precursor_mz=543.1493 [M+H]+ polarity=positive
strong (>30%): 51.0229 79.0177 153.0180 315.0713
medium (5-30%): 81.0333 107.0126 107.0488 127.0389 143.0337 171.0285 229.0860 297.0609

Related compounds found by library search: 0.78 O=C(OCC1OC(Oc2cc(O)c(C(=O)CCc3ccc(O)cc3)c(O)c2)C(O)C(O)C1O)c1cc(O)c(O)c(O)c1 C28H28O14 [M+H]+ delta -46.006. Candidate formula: C27H26O12. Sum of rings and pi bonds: 15. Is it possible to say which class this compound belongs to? Stilbenes. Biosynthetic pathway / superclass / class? Shikimates and Phenylpropanoids > Stilbenoids. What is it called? Resveratrol 4'-(6-galloylglucoside). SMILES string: O=C(OCC1OC(Oc2ccc(C=Cc3cc(O)cc(O)c3)cc2)C(O)C(O)C1O)c1cc(O)c(O)c(O)c1. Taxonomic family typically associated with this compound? Polygonaceae. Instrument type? Orbitrap ID-X, MSn scans merged into one pseudo-MS2. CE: stepped or merged NCE 15/20/40/60.
